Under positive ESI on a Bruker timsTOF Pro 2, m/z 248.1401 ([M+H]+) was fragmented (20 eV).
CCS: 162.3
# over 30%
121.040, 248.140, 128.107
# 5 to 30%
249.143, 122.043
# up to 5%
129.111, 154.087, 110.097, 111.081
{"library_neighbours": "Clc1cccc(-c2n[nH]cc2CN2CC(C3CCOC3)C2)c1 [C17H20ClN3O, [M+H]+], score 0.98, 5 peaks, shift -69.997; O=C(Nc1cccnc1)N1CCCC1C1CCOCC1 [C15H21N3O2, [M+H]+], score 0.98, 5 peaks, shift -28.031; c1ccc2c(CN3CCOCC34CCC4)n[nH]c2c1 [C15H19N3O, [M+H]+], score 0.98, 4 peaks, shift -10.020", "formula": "C13H17N3O2", "groups": "urea; pyridine; piperidine", "smiles": "O=C(Nc1cccnc1)N1CCC2OCCC2C1"}
